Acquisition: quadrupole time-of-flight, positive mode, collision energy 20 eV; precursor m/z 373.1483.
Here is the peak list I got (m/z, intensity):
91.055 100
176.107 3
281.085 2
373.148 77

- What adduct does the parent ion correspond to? [M+H]+
- What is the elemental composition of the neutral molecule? C19H18F2N4O2
- Compound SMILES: FC(F)c1ccc(-c2noc(C3CN(Cc4ccccc4)CCO3)n2)cn1
